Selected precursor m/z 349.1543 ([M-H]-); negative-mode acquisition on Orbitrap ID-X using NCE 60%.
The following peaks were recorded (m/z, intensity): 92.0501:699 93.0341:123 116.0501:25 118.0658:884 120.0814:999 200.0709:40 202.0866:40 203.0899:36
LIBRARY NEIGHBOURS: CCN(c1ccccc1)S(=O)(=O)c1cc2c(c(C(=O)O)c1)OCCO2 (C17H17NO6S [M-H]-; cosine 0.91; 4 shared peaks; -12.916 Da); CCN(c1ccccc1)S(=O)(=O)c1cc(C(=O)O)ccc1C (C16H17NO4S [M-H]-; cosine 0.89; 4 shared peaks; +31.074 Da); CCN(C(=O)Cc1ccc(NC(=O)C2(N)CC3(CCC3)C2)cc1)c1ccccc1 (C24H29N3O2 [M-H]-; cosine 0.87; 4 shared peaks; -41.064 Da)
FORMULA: C21H22N2O3
FRAGMENTS: 202.0866 C12H12NO2-; 200.0709 C12H10NO2-; 120.0814 C8H10N-; 118.0658 C8H8N-; 92.0501 C6H6N-
SMILES: c1(O)c(C(=O)N(CC)c2ccccc2)c(=O)n(C)c2cccc(CC)c12
NAME: Paquinimod
